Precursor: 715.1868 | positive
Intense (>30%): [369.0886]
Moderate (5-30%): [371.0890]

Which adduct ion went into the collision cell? [2M+Na]+. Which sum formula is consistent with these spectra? C17H18N2O4S. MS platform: Bruker timsTOF Pro 2. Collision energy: 40 eV. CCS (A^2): 257.2.
